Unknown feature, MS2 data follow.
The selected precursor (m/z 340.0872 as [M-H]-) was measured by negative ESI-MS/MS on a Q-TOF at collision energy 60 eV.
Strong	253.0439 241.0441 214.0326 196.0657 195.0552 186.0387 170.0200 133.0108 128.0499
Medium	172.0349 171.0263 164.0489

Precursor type [M-H]-; M(neutral) = 340.0872 + 1.0073 = 341.0945 Da.
Mass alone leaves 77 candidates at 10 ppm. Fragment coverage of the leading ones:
C16H15N5O2S -0.5 ppm, 100%
C11H16ClN9S +2.0 ppm, 100%
C13H13F2N5O4 +2.7 ppm, 100%
C15H19NO6S +3.4 ppm, 100%
Both C16H15N5O2S and C11H16ClN9S account for the product ions equally. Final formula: C16H15N5O2S (-0.5 ppm, RDBE 12).
Explaining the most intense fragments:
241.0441 C13H9N2OS-, loss of C3H5N3O
214.0326 C12H8NOS-, loss of C4H6N4O
186.0387 C11H8NS-, loss of C5H6N4O2
172.0349 C11H8S-, loss of C5H6N5O2
171.0263 C11H7S-, loss of C5H7N5O2
170.0200 C11H6S-, loss of C5H8N5O2
Candidate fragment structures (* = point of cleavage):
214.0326 *c1sc(C)c(-c2ccccc2)c1C(N)=O
186.0387 *Nc1sc(C)c(-c2ccccc2)c1*
172.0349 *c1sc(C)c(-c2ccccc2)c1*
171.0263 *c1sc(C)c(-c2ccccc2)c1*
Assigned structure Cc1sc(NC(=O)c2cnnn2C)c(C(N)=O)c1-c1ccccc1; molecular formula C16H15N5O2S.
